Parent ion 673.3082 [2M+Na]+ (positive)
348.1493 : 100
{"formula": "C19H20FN3O", "instrument": "Bruker timsTOF Pro 2", "collision_energy": "20 eV", "ccs": "256.5"}
